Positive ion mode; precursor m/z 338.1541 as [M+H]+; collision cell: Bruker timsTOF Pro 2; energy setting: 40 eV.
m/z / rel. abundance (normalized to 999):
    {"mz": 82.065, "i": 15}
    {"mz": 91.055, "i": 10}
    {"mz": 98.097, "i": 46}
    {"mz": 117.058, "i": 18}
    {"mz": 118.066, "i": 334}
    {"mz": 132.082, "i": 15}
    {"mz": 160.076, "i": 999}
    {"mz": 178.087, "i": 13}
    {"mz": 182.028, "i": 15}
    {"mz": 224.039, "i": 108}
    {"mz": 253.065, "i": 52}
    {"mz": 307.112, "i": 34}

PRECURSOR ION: C16H24N3O3S+
FORMULA: C16H23N3O3S
GROUPS: amide, secondary amine, sulfonamide, benzene ring, pyrrolidine
SMILES: CNCC1CCCN1S(=O)(=O)c1ccc2c(c1)N(C(C)=O)CC2
